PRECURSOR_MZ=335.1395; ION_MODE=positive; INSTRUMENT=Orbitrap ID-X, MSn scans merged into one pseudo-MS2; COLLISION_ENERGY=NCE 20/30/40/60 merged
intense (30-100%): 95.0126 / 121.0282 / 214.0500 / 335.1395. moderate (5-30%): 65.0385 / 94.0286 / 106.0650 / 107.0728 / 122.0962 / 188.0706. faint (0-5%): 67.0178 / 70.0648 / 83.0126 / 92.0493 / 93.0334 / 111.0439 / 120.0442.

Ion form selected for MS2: [M+H]+
Formula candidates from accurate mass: C9H23FN4O6S (0.0 ppm), C13H24ClN4O2P (-0.9 ppm), C20H18N2O3 (+1.4 ppm), C14H24Cl2N4O (-1.5 ppm), C19H23ClO3 (-4.0 ppm); 32 CHNOPSFCl formulas within 5 ppm
So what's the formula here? C20H18N2O3
What's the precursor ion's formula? C20H19N2O3+
Inferred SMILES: c1(NC(=O)c2ccco2)ccc(C(=O)Nc2cc(C)cc(C)c2)cc1
